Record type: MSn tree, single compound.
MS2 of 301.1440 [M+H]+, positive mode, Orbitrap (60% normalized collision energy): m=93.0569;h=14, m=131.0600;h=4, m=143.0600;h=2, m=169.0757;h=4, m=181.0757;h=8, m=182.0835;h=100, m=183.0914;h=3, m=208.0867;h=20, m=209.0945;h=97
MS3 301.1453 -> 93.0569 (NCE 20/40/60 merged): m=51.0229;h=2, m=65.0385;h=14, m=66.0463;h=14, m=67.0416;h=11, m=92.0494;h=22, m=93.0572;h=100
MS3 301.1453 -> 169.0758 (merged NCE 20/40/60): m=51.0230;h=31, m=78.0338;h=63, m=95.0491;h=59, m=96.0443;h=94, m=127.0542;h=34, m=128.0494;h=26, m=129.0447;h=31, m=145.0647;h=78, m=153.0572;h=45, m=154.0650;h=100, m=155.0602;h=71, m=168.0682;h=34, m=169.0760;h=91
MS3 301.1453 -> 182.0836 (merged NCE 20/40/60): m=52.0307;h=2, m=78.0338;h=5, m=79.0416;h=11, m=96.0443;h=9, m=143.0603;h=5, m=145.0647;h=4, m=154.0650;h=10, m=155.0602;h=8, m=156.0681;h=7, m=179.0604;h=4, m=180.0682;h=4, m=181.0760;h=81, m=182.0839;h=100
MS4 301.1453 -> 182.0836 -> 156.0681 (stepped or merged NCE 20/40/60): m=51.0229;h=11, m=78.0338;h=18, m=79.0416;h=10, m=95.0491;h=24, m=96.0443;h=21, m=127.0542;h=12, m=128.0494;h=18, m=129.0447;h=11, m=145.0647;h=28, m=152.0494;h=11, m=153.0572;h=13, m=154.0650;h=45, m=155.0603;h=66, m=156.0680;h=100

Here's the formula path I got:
C19H17N4+ -(C13H10N3)-> C6H7N+
C19H17N4+ -(C7H7N2)-> C12H10N2+ -(C2H2)-> C10H8N2+
{"formula": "C19H16N4", "smiles": "c1cncc(CNc2ccc(-c3cn4ccccc4n3)cc2)c1"}
